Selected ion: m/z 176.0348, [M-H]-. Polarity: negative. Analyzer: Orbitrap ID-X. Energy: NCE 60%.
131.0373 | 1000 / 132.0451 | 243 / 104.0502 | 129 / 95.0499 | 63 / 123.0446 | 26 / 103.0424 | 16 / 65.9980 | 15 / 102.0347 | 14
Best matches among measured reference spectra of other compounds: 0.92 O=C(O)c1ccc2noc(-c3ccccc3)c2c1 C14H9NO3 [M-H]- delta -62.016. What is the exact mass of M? 177.0426. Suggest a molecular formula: C9H7NO3. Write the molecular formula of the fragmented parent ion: C9H6NO3-. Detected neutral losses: CO2 (carbon dioxide) to 132.0451. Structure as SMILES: c1cc(O)cc2[nH]cc(C(=O)O)c12.
